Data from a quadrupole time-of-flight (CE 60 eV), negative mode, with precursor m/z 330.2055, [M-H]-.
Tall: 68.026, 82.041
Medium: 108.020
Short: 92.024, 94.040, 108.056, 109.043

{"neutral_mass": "331.2121", "candidate_formulas": "C16H25N7O (+2.2 ppm), C15H30ClN5O (-3.4 ppm), C17H30FNO4 (-9.4 ppm); 16 CHNOPSFCl formulas within 10 ppm", "formula": "C16H25N7O", "rdbe": "8", "groups": "amide; tertiary amine; piperidine; pyrazole", "smiles": "CC(C)n1nccc1NC(=O)CN1CCCC(Cn2cncn2)C1", "name": "N-[1-(propan-2-yl)-1H-pyrazol-5-yl]-2-{3-[(1H-1,2,4-triazol-1-yl)methyl]piperidin-1-yl}acetamide"}
